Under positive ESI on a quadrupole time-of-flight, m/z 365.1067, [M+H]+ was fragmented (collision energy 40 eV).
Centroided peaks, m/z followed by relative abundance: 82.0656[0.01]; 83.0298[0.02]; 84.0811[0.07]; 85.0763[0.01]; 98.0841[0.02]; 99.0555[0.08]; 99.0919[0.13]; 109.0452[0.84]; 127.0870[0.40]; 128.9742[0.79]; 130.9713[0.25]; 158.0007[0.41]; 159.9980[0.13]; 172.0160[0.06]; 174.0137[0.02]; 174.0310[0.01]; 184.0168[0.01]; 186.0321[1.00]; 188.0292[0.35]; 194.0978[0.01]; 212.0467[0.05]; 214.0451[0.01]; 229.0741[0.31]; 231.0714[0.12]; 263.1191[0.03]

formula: C18H18ClFN2O3
smiles: O=C(Cc1cccc(F)c1)N1CCCN(C(=O)c2ccc(Cl)o2)CC1
name: 1-[4-(5-chlorofuran-2-carbonyl)-1,4-diazepan-1-yl]-2-(3-fluorophenyl)ethan-1-one
